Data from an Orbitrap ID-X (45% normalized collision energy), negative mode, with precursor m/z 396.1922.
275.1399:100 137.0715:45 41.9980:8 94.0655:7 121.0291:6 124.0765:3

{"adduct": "[M-H]-", "formula": "C22H27N3O4", "diagnostic_ions": "41.9980 = cyanate", "smiles": "Cc1cc(C)c(C(=O)N2CCC(CC(=O)NCc3ccc4c(c3)OCO4)CC2)[nH]1", "name": "N-[(2H-1,3-BENZODIOXOL-5-YL)METHYL]-2-[1-(3,5-DIMETHYL-1H-PYRROLE-2-CARBONYL)PIPERIDIN-4-YL]ACETAMIDE"}
